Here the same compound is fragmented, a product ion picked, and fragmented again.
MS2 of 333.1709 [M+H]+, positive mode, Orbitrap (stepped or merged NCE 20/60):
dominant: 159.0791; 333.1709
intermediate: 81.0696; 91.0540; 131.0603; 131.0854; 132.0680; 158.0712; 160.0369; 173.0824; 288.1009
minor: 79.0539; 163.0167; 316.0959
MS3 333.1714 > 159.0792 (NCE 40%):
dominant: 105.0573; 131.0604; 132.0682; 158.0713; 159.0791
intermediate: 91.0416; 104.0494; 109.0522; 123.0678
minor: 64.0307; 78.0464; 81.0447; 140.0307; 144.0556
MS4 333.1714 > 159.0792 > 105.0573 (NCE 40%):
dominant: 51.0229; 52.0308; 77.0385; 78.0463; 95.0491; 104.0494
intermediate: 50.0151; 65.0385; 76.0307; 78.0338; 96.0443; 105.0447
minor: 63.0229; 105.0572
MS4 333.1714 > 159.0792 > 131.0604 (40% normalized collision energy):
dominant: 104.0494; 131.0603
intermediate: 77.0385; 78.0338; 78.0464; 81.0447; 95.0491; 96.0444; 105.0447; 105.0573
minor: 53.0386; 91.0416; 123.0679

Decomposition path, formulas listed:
C20H21N4O+ -(C11H12NO)-> C9H9N3+ -(C2H2N2)-> C7H7N+
C20H21N4O+ -(C11H12NO)-> C9H9N3+ -(CH2N)-> C8H7N2+
1. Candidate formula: C20H20N4O
2. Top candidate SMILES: Cc1ccccc1C1(C(=O)NCc2ccc(-n3ccnc3)nc2)CC1
